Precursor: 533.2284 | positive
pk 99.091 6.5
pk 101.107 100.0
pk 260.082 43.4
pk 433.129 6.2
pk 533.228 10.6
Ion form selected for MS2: [M+H]+
Molecule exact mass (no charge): 532.2198
Possible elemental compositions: C24H33FN8OS2 (+1.6 ppm), C29H27F3N6O (+2.4 ppm), C31H33FN2O3S (+2.9 ppm), C15H33FN10O8S (+4.4 ppm); 206 CHNOPSFCl formulas within 5 ppm
What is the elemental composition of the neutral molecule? C29H27F3N6O
Molecular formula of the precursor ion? C29H28F3N6O+
Molecular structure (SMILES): c1(NC(=O)c2ccc(C)c(C#Cc3cnc4[nH]ncc4c3)c2)ccc(CN2CCN(C)CC2)c(C(F)(F)F)c1
Instrument: Orbitrap ID-X
Which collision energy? 20% (normalized)
